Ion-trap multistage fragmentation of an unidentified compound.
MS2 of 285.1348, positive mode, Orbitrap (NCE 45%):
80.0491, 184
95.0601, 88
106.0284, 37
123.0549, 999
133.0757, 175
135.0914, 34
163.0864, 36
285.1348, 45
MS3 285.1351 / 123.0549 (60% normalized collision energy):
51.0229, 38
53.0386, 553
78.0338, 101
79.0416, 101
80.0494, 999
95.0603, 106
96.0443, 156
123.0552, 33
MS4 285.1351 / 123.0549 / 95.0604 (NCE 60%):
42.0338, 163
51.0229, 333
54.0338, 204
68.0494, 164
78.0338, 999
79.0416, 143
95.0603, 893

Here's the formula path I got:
C15H17N4O2+, minus C9H10N2O gives C6H7N2O+, minus CO gives C5H7N2+
State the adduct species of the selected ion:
[M+H]+
Q: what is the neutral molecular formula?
C15H16N4O2
Enter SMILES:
O=C(NC1(c2ncccn2)CCOCC1)c1ccncc1
